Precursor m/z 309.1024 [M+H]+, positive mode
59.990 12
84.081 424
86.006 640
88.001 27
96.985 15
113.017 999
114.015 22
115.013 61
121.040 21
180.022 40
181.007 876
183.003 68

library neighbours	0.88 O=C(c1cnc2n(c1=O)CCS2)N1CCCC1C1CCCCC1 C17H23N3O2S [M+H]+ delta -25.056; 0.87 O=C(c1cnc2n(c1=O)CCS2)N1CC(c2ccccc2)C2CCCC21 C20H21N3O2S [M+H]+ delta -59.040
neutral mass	308.0943
candidate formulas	C13H16N4O3S (+2.6 ppm), C13H16F4N2S (-6.2 ppm), C14H17N2O4P (+8.2 ppm); 55 CHNOPSFCl formulas within 10 ppm
formula	C13H16N4O3S
smiles	n12c(ncc(C(=O)NC3CCCCNC3=O)c1=O)SCC2
instrument	Bruker timsTOF Pro 2
collision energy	60 eV
ccs	168.3
